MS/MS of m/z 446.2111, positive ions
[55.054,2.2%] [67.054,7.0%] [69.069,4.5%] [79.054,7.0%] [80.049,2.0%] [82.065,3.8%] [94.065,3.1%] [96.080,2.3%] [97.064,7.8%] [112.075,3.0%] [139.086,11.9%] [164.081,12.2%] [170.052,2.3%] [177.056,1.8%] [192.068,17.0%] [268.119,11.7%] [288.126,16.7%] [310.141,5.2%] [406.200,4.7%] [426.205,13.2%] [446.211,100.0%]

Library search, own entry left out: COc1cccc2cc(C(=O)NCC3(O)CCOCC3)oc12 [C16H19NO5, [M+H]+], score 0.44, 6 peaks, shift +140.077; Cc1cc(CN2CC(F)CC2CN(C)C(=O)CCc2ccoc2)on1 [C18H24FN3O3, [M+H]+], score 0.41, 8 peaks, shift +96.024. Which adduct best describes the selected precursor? [M+H]+. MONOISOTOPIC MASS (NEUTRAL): 445.2038. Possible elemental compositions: C21H25F2N7O2 (+0.1 ppm), C23H31N3O4S (+0.7 ppm), C31H27NO2 (-0.8 ppm); 70 CHNOPSFCl formulas within 5 ppm. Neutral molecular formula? C21H25F2N7O2. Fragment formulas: 426.205 C21H25FN7O2+, 268.119 C14H14N5O+, 97.064 C6H9O+. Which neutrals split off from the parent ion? FH (hydrogen fluoride) to 426.205. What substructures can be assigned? pyridine; morpholine; pyrrolidine. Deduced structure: Nc1cc(C(F)F)c(-c2nc(N3C4CCC3COC4)nc(N3C4CCC3COC4)n2)cn1. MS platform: Orbitrap ID-X. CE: 60% (normalized).
